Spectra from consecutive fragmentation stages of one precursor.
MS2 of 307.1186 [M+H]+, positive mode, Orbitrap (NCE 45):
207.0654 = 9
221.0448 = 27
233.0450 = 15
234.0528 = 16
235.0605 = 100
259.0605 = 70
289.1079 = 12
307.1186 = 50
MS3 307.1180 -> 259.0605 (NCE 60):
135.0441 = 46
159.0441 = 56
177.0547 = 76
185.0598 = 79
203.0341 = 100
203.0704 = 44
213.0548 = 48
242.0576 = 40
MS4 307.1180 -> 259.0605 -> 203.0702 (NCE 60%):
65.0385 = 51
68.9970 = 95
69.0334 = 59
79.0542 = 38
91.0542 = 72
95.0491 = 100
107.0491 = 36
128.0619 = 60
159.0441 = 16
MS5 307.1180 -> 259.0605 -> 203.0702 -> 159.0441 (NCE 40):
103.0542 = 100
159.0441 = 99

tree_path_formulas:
C16H19O6+ -(C2H8O)-> C14H11O5+ -(C2O2)-> C12H11O3+ -(C2H4O)-> C10H7O2+
FORMULA	C16H18O6
NP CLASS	Polyketides > Chromanes
SMILES	COc1c2c(cc3oc(CO)cc(=O)c13)OC(C(C)(C)O)C2
NAME	Cimifugin
